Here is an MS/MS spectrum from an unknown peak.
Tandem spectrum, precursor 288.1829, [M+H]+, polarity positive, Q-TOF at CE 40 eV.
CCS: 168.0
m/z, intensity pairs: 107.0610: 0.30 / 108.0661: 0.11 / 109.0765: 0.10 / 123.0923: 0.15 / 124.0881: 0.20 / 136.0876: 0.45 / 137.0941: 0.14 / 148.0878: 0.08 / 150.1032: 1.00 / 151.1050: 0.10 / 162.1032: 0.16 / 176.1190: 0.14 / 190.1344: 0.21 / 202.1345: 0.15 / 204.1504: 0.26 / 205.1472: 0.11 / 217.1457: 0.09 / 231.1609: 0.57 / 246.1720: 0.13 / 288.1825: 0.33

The [M+H]+ assignment implies a neutral mass of 288.1829 - 1.0073 = 287.1756 Da.
Q: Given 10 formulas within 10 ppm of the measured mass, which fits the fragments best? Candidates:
C12H22FN5O2 -0.5 ppm, 52%
C13H26N3O2P -2.2 ppm, 52%
C15H21N5O +3.5 ppm, 92%
C12H25N5OS -8.2 ppm, 49%
Final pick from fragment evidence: C15H21N5O, at +3.5 ppm, RDBE 8.
How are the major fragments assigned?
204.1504 C12H18N3+, loss of C3H4N2O
190.1344 C11H16N3+, loss of C4H6N2O
162.1032 C9H12N3+, loss of C6H10N2O
150.1032 C8H12N3+, loss of C7H10N2O
136.0876 C7H10N3+, loss of C8H12N2O
124.0881 C6H10N3+, loss of C9H12N2O
107.0610 C6H7N2+, loss of C9H15N3O
Product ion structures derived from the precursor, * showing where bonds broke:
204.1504 *CC1CCCN(c2nc(C)ncc2C)C1
190.1344 *C1CCCN(c2nc(C)ncc2C)C1
124.0881 *N(*)c1nc(C)ncc1C
107.0610 *c1nc(C)ncc1C
Taken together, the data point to c1(C)cnc(C)nc1N1CCCC(Cc2noc(C)n2)C1 (C15H21N5O).
